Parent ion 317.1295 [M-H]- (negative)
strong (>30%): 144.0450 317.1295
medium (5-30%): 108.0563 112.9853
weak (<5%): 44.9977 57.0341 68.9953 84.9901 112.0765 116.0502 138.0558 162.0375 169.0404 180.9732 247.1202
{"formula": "C20H18N2O2", "precursor_ion": "C20H17N2O2-", "fragments": "144.0450 C9H6NO-", "rdbe": "13", "smiles": "CC1Cc2ccccc2C1NC(=O)c1c[nH]c(=O)c2ccccc12", "instrument": "Orbitrap ID-X", "collision_energy": "merged NCE 20/45/60"}
